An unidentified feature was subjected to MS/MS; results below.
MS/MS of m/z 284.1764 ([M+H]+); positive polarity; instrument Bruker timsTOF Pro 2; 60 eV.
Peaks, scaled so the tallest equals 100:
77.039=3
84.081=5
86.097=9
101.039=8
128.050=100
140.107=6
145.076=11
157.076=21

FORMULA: C17H21N3O
SMILES: O=C(CCNc1ccc2ccccc2n1)N1CCCCC1
